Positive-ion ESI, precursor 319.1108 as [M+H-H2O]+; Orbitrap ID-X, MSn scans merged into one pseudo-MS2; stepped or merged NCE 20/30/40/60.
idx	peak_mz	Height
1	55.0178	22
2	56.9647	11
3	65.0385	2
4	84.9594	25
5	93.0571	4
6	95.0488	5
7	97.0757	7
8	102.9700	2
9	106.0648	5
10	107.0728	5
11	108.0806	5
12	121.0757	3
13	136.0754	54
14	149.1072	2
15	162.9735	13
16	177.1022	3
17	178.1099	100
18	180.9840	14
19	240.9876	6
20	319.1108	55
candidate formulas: C14H22FO6P (+0.8 ppm), C16H20N2O4S (-0.9 ppm), C14H14F2N6O2 (-1.6 ppm), C16H17F5O2 (-2.3 ppm), C9H17F5N6S (-4.4 ppm); 43 CHNOPSFCl formulas within 5 ppm
formula: C16H20N2O4S
smiles: O=S(=O)(c1ccccc1)N1CCN(CC(O)c2ccco2)CC1
